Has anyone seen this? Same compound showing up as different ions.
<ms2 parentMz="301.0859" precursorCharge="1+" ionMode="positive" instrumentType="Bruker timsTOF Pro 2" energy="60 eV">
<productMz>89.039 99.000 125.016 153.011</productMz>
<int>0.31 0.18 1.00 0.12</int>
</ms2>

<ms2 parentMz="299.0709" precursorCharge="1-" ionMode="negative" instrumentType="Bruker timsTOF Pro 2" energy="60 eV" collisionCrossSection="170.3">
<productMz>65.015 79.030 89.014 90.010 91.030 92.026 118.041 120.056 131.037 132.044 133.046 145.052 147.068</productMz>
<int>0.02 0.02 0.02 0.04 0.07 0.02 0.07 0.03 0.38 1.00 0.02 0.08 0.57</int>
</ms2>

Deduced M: 300.0786 from 301.0859 as [M+H]+, 300.0782 from 299.0709 as [M-H]-.
Question: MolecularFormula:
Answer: C15H13ClN4O
Question: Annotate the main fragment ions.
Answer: from the [M+H]+ precursor, 153.011 C8H6ClO+, 125.016 C7H6Cl+, 89.039 C7H5+
Question: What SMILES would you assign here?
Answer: c1cc(Cl)cc(C)c1C(=O)N=c1ccnc2n(C)[nH]cc1-2
Question: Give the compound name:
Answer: 4-chloro-2-methyl-N-{1-methyl-1H,2H,4H-pyrazolo[3,4-b]pyridin-4-ylidene}benzamide
